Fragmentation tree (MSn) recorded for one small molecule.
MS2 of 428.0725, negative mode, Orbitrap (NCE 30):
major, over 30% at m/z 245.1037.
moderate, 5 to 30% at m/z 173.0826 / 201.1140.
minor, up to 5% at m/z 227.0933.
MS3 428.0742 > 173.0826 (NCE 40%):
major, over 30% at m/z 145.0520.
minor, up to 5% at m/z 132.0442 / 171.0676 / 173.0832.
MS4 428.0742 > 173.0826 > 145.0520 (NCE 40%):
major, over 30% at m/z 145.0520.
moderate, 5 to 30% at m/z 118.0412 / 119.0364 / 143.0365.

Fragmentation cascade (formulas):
C19H19BrN5O2- -(C10H10BrNO2)-> C9H9N4- -(C2H4)-> C7H5N4-
1. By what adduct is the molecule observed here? [M-H]-
2. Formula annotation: C19H20BrN5O2
3. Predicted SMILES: c1c(Br)cccc1N1CC(C(=O)Nc2cncnc2N2CCCC2)CC1=O
